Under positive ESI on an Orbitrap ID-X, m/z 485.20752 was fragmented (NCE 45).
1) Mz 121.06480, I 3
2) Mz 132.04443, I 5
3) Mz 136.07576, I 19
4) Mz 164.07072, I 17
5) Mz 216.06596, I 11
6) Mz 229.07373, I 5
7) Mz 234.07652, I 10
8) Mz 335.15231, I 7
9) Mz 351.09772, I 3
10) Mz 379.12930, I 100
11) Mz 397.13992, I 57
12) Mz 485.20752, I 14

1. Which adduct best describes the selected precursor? [M+H]+
2. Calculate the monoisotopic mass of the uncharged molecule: 484.1998
3. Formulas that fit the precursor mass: C29H28N2O5 (+0.9 ppm), C21H38ClO8P (+2.0 ppm), C16H30ClF5N6O3 (+3.0 ppm), C28H31F2O3P (+4.9 ppm); 144 CHNOPSFCl formulas within 5 ppm
4. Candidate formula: C29H28N2O5
5. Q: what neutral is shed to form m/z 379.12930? C8H10
6. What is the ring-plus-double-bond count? 17
7. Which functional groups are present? amide, ketone, methoxy, benzene ring, pyridine
8. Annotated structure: c1cccc(NC(=O)Cn2cc(C(=O)c3ccc(CC)cc3)c(=O)c3cc(OCC)ccc32)c1OC
